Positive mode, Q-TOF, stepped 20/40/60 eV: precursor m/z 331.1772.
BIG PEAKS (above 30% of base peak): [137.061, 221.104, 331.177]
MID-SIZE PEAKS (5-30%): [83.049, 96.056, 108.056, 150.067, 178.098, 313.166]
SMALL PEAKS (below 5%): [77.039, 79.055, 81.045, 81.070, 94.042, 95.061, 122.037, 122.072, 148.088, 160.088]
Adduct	[M+H]+
Formula	C17H22N4O3
Groups	amide, furan, pyrimidine
Smiles	CCc1cc(C)c(C(=O)NC2CCOCC2Nc2ccncn2)o1
